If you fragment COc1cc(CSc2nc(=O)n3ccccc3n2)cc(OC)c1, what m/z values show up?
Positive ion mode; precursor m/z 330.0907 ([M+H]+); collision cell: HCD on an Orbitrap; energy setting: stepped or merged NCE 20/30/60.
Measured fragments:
(91.0539, 19) <C7H7+>;
(95.0489, 8) <C6H7O+>;
(105.0445, 3);
(108.0568, 3) <C7H8O+>;
(121.0646, 12) <C8H9O+>;
(151.0752, 100) <C9H11O2+>;
(236.0378, 7);
(287.0852, 10);
(330.0904, 20) <C16H16N3O3S+>
